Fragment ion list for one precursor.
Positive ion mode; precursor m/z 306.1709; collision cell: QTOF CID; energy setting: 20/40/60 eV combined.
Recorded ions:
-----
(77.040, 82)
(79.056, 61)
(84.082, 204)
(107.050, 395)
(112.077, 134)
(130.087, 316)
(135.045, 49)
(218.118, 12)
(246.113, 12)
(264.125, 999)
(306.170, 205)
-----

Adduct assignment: [M+H]+. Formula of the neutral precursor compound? C17H23NO4. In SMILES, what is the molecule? CC(C)Oc1ccccc1CC(=O)N1CCC(C)(C(=O)O)C1. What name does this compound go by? 3-methyl-1-{2-[2-(propan-2-yloxy)phenyl]acetyl}pyrrolidine-3-carboxylic acid.
